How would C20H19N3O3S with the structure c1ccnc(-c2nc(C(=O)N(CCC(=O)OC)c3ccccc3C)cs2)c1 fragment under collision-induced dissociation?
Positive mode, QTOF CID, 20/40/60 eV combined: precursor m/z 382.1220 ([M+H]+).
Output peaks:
>30% at m/z 161.0173 [C8H5N2S+], 189.0124 [C9H5N2OS+], 382.1227 [C20H20N3O3S+].
5-30% at m/z 78.0339 [C5H4N+], 122.0065, 191.0090, 278.0747 [C16H12N3S+], 296.0855 [C16H14N3OS+], 350.0963 [C19H16N3O2S+].
<5% at m/z 134.0065, 144.0816 [C10H10N+], 163.0134, 308.0858 [C17H14N3OS+].
